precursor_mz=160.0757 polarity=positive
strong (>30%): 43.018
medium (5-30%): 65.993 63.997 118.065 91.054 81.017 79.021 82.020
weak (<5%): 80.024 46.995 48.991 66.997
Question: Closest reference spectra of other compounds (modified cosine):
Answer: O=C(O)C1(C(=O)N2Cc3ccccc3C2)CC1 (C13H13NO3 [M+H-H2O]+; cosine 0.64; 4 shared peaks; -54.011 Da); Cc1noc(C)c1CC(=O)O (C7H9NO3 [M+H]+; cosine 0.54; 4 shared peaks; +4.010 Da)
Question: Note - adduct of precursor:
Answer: [M+H]+
Question: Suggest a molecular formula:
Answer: C10H9NO
Question: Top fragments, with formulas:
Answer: 118.065 C8H8N+, 43.018 C2H3O+
Question: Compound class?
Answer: Organoheterocyclic compounds > Indoles and derivatives
Question: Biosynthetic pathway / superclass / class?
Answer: Alkaloids > Tryptophan alkaloids > Simple indole alkaloids
Question: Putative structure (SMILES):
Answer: c1(C(C)=O)c[nH]c2ccccc12
Question: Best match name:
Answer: 3-Acetylindole
Question: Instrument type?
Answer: Orbitrap ID-X
Question: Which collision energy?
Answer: NCE 60%
